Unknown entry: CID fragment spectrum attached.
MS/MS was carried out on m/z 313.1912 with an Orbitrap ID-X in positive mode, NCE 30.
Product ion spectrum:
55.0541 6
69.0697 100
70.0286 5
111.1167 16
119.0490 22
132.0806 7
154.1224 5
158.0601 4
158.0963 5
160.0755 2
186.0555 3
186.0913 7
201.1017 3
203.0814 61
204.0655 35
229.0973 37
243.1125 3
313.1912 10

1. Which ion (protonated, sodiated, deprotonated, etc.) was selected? [M+H]+
2. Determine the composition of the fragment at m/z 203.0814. C11H11N2O2+
3. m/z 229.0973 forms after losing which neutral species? C6H12
4. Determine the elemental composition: C19H24N2O2
5. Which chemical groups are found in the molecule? amide; benzene ring; piperidine
6. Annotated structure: Cc1ccc(-c2cc(C(=O)N3C(C)CC(C)CC3C)no2)cc1
7. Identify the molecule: 2,4,6-trimethyl-1-{[5-(4-methylphenyl)-3-isoxazolyl]carbonyl}piperidine
